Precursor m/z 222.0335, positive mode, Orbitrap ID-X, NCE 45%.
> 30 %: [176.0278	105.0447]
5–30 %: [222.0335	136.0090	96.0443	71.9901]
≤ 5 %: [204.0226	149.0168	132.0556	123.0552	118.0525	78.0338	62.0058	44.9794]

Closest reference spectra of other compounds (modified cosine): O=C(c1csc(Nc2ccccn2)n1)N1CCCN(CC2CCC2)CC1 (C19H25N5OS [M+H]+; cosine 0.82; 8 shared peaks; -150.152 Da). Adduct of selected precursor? [M+H]+. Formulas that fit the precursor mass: C7HF2N7 (+0.3 ppm), C9H4F5N (-0.8 ppm), C9H7N3O2S (+1.5 ppm), C7H9FNO4P (+4.1 ppm), C6H11ClF3NS (+4.3 ppm); 9 CHNOPSFCl formulas within 5 ppm. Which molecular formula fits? C9H7N3O2S. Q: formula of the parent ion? C9H8N3O2S+. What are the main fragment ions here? 204.0226 C9H6N3OS+; 176.0278 C8H6N3S+. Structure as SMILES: c1(C(=O)O)csc(Nc2ccccn2)n1.
